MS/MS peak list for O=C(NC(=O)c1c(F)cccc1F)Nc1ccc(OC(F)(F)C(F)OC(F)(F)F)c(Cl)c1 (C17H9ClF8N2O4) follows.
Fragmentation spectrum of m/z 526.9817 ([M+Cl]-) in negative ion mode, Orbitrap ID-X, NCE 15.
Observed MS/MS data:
**INTENSE (> 30 %)** 470.998 491.004
**MODERATE (5–30 %)** 112.986 156.027 252.980 305.013
**FAINT (≤ 5 %)** 162.982
